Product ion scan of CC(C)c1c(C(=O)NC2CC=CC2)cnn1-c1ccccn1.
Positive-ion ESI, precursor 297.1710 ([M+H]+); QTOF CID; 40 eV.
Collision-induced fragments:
{78.0340 39 = C5H4N+ | 146.0724 93 = C8H8N3+ | 172.0513 47 = C9H6N3O+ | 186.1036 34 = C11H12N3+ | 188.1187 45 = C11H14N3+ | 189.0775 33 = C9H9N4O+ | 214.0982 100 = C12H12N3O+ | 231.1248 35 = C12H15N4O+}
Collision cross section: 174.3
